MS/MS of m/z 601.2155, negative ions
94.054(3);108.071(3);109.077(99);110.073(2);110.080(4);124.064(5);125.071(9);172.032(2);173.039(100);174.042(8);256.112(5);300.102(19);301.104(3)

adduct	[2M-H]-
neutral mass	301.1096
formula	C12H19N3O4S
smiles	CC(C)c1nc(S(=O)(=O)N2C(C)CCC2C(=O)O)c[nH]1
instrument	Bruker timsTOF Pro 2
collision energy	60 eV
ccs	237.8
